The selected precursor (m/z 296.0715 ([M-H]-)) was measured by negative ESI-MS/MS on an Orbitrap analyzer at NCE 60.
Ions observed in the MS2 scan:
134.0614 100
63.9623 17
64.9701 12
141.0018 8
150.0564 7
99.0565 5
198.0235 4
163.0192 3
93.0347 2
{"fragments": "141.0018 C6H5O2S-, 134.0614 C8H8NO-, 99.0565 C4H7N2O-, 64.9701 HO2S-, 63.9623 O2S-", "formula": "C12H15N3O4S", "rdbe": "7", "smiles": "CNC(=O)c1cccc(S(=O)(=O)N2CCNC(=O)C2)c1"}
